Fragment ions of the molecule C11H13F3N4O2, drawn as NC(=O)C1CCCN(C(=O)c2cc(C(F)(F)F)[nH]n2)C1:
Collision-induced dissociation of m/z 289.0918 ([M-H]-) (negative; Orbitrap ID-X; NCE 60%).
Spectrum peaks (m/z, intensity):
high (30-100%): 65.0139 [C3HN2-], 135.0169 [C4H2F3N2-] | mid (5-30%): 41.9980 [CNO-], 160.0120 [C5HF3N3-] | low (0-5%): 68.9954 [CF3-], 87.0045
